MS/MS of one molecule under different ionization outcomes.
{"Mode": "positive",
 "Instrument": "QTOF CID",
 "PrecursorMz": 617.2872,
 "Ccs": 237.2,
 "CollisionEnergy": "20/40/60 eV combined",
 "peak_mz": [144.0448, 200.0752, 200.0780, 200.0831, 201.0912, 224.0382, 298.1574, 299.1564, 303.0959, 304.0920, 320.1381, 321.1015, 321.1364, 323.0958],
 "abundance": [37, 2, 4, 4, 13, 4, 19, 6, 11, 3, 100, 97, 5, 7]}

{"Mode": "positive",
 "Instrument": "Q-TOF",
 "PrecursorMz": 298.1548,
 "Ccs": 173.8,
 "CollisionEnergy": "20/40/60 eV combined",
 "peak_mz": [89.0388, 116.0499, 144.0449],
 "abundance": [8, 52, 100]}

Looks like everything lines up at 297.1490 from 617.2872 as [2M+Na]+, 297.1475 from 298.1548 as [M+H]+ neutral.
1. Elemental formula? C17H19N3O2
2. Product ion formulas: from the [2M+Na]+ precursor, 320.1381 C17H19N3NaO2+; 200.0831 C11H10N3O+; 144.0448 C9H6NO+
3. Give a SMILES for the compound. O=C1CCC(NC(=O)c2ccc3cc[nH]c3c2)C2(CCC2)N1
